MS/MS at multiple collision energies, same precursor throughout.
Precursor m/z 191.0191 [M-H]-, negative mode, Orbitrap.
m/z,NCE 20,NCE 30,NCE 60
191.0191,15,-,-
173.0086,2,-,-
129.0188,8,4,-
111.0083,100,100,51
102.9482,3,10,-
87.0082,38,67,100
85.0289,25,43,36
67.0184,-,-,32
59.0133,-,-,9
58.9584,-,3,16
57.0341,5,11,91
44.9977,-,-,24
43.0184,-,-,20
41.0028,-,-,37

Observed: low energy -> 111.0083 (C5H3O3-) base peak; high energy -> 87.0082 (C3H3O3-) base peak.
Formula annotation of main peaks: 111.0083 C5H3O3-, 87.0082 C3H3O3-, 85.0289 C4H5O2-, 67.0184 C4H3O-, 57.0341 C3H5O-, 44.9977 CHO2-, 43.0184 C2H3O-, 41.0028 C2HO-
Formula: C6H8O7
Structural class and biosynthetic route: Fatty acids; Fatty Acids and Conjugates; Hydroxy fatty acids
Name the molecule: citric acid
Predicted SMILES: O=C(O)CC(O)(CC(=O)O)C(=O)O
Taxonomic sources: Caenorhabditis elegans, Aronia melanocarpa and 18 more
